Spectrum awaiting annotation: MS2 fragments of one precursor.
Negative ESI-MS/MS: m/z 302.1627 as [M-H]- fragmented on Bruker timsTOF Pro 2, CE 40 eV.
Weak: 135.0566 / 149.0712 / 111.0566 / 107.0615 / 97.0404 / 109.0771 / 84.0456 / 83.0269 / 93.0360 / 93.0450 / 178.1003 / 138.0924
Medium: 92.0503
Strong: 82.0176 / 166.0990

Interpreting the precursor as [M-H]- gives M = 302.1627 + 1.0073, i.e. 303.1700 Da.
Accurate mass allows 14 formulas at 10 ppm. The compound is C15H21N5O2 (+1.5 ppm, 8 rings plus double bonds).
Diagnostic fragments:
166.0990 C8H12N3O-, loss of C7H8N2O
149.0712 C8H9N2O-, loss of C7H11N3O
135.0566 C7H7N2O-, loss of C8H13N3O
92.0503 C6H6N-, loss of C9H14N4O2
Rough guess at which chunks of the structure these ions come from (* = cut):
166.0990 *NC1CCCC1Oc1cn[nH]c1
149.0712 *C1CCCC1Oc1cn[nH]c1
135.0566 *C(=O)Cc1cnn(C)c1C
The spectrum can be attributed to 2-(1,5-dimethyl-1H-pyrazol-4-yl)-N-[(1S,2R)-2-(1H-pyrazol-4-yloxy)cyclopentyl]acetamide, C15H21N5O2, Cc1c(CC(=O)NC2CCCC2Oc2cn[nH]c2)cnn1C.
